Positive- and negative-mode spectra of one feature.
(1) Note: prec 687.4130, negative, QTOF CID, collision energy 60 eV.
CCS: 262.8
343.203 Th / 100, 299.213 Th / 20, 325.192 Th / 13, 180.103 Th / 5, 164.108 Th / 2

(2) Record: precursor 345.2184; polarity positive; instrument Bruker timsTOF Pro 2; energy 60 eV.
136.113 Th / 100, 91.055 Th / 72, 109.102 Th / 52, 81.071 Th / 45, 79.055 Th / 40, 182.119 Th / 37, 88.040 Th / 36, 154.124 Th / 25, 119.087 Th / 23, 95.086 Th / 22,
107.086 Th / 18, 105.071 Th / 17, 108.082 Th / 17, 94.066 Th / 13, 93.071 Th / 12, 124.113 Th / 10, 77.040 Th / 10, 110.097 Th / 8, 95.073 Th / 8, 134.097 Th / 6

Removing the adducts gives 344.2101 from 687.4130 as [2M-H]-, 344.2111 from 345.2184 as [M+H]+.
Formula: C20H28N2O3
Fragments: from the [M+H]+ precursor, 136.113 C9H14N+; 109.102 C8H13+; 91.055 C7H7+; 81.071 C6H9+; 79.055 C6H7+
Smiles: O=C(CN1C(C(=O)O)CC2CCCCC21)NCCCc1ccccc1
